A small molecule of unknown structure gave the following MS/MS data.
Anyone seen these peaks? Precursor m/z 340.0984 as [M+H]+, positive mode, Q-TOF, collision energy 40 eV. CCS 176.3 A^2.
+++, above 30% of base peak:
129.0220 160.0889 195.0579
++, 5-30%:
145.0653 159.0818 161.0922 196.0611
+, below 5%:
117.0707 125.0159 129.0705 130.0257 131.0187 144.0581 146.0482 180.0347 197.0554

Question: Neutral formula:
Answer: C16H19Cl2N3O
Question: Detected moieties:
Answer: methoxy, secondary amine, benzene ring, pyrazole, aryl chloride
Question: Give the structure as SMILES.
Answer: COc1ccc2c(c1Cl)C(NCc1nn(C)cc1Cl)CCC2
